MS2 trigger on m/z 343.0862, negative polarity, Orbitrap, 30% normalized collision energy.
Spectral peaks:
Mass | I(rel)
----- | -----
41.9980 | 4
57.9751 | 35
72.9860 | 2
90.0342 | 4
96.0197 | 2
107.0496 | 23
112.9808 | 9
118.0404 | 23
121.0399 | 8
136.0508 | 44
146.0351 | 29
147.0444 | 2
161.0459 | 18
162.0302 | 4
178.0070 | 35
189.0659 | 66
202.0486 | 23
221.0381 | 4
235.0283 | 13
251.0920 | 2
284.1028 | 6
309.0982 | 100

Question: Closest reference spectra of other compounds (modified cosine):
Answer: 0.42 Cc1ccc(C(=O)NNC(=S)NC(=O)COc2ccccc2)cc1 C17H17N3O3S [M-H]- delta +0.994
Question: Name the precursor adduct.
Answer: [M-H]-
Question: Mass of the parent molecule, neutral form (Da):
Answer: 344.0943
Question: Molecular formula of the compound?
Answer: C16H16N4O3S
Question: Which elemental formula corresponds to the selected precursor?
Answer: C16H15N4O3S-
Question: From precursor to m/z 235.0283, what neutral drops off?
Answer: C7H8O
Question: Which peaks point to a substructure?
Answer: 41.9980 = cyanate
Question: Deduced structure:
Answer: Cc1cccc(OCC(=O)NC(=S)NNC(=O)c2ccncc2)c1
Question: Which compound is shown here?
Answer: N-[(2-isonicotinoylhydrazino)carbothioyl]-2-(3-methylphenoxy)acetamide
